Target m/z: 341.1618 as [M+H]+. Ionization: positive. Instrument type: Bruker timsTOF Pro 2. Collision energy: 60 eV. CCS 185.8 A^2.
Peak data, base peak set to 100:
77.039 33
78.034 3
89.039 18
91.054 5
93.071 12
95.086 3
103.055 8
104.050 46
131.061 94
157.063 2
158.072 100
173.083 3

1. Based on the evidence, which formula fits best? C18H20N4O3
2. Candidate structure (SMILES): O=C(O)C12CCC(C(=O)NCc3cccc(-n4cncn4)c3)(CC1)C2
